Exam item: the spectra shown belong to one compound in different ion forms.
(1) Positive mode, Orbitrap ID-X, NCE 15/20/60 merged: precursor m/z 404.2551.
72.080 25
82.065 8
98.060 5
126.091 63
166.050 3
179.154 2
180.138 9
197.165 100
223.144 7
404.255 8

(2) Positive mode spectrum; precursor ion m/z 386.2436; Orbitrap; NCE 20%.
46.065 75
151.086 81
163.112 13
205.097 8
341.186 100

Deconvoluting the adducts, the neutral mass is 403.2478 from 404.2551 as [M+H]+, 403.2469 from 386.2436 as [M+H-H2O]+.
1. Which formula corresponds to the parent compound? C22H33N3O4
2. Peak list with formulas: from the [M+H-H2O]+ precursor, 205.097 C11H13N2O2+; 163.112 C11H15O+; 151.086 C8H11N2O+
3. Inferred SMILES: Cc1[nH]c(C(=O)N2CCC(CC(=O)N3CCCC3)CC2)c(C)c1C(=O)OC(C)C
4. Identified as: PROPAN-2-YL 2,4-DIMETHYL-5-{4-[2-OXO-2-(PYRROLIDIN-1-YL)ETHYL]PIPERIDINE-1-CARBONYL}-1H-PYRROLE-3-CARBOXYLATE
